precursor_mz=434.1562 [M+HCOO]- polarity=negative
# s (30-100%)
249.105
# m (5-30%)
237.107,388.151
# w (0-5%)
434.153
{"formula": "C20H24FN3O2S", "fragments": "388.151 C20H23FN3O2S-, 249.105 C13H14FN2O2-", "neutral_losses": "CH2O2 (formic acid from the adduct) to 388.151", "groups": "amide, urea, benzene ring, thiophene, aryl fluoride", "smiles": "CCCC(NC(=O)NCc1ccc(F)cc1)C(=O)N1CCc2sccc2C1", "instrument": "Bruker timsTOF Pro 2", "collision_energy": "20 eV", "ccs": "200.9"}
